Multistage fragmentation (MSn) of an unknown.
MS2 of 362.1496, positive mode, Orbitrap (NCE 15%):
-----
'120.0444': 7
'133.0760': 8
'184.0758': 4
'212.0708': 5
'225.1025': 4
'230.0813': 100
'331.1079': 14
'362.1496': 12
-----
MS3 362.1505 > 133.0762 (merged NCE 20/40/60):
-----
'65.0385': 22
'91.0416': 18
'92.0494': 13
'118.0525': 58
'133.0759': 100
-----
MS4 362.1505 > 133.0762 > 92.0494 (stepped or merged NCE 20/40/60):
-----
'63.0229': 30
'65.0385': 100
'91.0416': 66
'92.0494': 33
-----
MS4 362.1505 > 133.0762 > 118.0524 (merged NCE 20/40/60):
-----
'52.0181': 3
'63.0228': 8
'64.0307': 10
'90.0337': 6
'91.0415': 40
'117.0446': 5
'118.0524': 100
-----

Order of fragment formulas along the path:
C21H20N3O3+ -(C13H11NO3)-> C8H9N2+ -(C2H3N)-> C6H6N+
C21H20N3O3+ -(C13H11NO3)-> C8H9N2+ -(CH3)-> C7H6N2+
1. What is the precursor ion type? [M+H]+
2. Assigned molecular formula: C21H19N3O3
3. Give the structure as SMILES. CNC(=O)c1cccc(NC(=O)c2nc(-c3ccccc3)oc2C2CC2)c1
